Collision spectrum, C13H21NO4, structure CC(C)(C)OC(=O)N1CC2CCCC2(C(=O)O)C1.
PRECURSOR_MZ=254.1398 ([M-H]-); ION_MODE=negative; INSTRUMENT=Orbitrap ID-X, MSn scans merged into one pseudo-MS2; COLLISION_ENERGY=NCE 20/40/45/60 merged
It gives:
41.998 <3%> "CNO-"
57.034 <9%> "C3H5O-"
73.065 <6%> "C4H9O-"
154.087 <100%> "C8H12NO2-"
254.139 <40%> "C13H20NO4-"
